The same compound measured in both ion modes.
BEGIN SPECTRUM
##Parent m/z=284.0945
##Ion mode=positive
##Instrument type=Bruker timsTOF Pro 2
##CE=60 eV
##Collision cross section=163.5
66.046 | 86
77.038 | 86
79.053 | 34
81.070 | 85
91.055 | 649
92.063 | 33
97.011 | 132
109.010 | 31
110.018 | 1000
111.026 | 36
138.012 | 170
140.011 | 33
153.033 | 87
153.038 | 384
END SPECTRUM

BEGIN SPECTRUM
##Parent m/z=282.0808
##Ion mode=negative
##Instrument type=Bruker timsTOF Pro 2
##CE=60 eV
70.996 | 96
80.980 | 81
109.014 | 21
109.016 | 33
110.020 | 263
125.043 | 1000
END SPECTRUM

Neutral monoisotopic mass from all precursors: 283.0872 from 284.0945 as [M+H]+, 283.0881 from 282.0808 as [M-H]-.
{"formula": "C13H17NO4S", "fragments": "from the [M-H]- precursor, 125.043 C7H9S-; 110.020 C6H6S-; 109.016 C5H3NO2-", "smiles": "CCc1sc(C(=O)N2CCOCC2C(=O)O)cc1C"}
